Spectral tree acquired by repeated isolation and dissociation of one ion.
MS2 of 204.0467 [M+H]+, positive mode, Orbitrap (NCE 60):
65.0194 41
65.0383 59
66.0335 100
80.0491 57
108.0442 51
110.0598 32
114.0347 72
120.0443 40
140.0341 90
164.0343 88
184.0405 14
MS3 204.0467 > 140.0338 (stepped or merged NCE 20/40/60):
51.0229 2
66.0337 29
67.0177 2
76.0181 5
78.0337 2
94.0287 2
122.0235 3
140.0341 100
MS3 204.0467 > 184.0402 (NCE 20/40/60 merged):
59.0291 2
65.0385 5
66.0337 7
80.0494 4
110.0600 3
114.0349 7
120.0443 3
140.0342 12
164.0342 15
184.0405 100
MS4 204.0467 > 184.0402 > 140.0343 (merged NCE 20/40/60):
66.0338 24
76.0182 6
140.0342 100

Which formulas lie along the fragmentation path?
C8H8F2NO3+ -(C2H2F2)-> C6H6NO3+
C8H8F2NO3+ -(FH)-> C8H7FNO3+ -(C2HF)-> C6H6NO3+
Formula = C8H7F2NO3
Smiles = O=C(O)c1ccn(CC(F)F)c(=O)c1
